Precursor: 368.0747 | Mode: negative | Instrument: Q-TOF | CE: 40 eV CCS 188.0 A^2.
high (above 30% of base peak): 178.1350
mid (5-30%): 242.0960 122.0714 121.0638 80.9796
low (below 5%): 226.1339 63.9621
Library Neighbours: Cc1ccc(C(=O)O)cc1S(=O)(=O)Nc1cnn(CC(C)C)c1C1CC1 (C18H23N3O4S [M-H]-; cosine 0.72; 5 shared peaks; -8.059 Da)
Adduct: [M-H]-
Formula: C15H19N3O4S2
Precursor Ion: C15H18N3O4S2-
Fragments: 242.0960 C10H16N3O2S-; 178.1350 C10H16N3-; 122.0714 C6H8N3-; 80.9796 C4HS-; 63.9621 O2S-
Groups: carboxylic acid; sulfonamide; thiophene; pyrazole
Smiles: C1(c2c(NS(=O)(=O)c3cc(C(=O)O)cs3)cnn2CC(C)C)CC1
Name: 5-{[5-cyclopropyl-1-(2-methylpropyl)-1H-pyrazol-4-yl]sulfamoyl}thiophene-3-carboxylic acid
